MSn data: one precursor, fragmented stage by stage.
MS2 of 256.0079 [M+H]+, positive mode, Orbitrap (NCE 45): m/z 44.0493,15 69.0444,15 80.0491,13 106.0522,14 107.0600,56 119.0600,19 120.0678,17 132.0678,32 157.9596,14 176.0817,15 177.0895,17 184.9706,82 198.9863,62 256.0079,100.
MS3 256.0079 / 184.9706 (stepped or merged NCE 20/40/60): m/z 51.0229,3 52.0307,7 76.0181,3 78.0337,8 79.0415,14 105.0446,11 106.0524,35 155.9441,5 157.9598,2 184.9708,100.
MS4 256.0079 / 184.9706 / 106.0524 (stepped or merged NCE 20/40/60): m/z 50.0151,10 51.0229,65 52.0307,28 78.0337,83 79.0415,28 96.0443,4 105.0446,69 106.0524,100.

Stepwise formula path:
C9H11BrN3O+, minus C3H5NO gives C6H6BrN2+, minus Br gives C6H6N2+
1. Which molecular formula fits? C9H10BrN3O
2. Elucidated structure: c1c(Br)cncc1N1CCNC(=O)C1
